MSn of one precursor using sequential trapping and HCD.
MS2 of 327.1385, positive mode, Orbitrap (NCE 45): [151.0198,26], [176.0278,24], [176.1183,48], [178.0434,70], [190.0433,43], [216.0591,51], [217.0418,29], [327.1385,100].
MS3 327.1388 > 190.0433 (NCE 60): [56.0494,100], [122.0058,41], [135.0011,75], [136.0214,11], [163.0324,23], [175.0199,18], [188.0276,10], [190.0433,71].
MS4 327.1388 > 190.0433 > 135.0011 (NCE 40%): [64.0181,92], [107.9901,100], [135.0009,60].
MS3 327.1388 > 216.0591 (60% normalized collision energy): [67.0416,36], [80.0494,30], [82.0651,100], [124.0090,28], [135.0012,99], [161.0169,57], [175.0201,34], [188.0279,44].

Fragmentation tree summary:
C16H19N6S+ -(C7H11N3)-> C9H8N3S+ -(C3H5N)-> C6H3N2S+
C16H19N6S+ -(C5H9N3)-> C11H10N3S+
Adduct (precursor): [M+H]+. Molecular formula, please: C16H18N6S. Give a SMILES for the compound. c1nc(N2CCC(c3nncn3C3CC3)CC2)c2ccsc2n1.
